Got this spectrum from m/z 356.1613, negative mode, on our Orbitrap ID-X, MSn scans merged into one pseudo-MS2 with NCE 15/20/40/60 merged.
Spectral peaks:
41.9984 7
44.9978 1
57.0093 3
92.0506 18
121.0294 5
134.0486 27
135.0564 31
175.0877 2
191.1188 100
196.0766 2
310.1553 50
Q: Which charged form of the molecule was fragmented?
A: [M+HCOO]-
Q: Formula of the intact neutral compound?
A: C18H21N3O2
Q: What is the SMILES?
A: CC(C)(C)N(NC(=O)Nc1ccccc1)C(=O)c1ccccc1
Q: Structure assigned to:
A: 2-benzoyl-2-tert-butyl-N-phenylhydrazinecarboxamide
